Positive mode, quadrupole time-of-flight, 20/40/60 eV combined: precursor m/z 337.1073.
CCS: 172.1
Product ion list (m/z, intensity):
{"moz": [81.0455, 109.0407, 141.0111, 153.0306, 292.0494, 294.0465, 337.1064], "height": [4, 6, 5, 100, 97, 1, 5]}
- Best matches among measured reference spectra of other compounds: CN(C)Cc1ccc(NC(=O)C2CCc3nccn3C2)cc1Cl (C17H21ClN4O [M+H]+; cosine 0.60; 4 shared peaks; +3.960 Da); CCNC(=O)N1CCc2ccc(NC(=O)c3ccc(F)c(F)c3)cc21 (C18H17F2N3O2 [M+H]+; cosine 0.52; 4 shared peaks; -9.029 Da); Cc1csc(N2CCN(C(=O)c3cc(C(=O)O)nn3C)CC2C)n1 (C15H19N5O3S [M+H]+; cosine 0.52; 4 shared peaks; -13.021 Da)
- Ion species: [M+H]+
- What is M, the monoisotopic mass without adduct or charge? 336.0989
- Which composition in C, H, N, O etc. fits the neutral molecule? C15H17ClN4O3
- Looking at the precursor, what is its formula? C15H18ClN4O3+
- For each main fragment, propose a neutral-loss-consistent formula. 292.0494 C13H11ClN3O3+, 81.0455 C4H5N2+
- Best-matching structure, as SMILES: CN(C)Cc1ccc(NC(=O)c2cc(C(=O)O)nn2C)cc1Cl
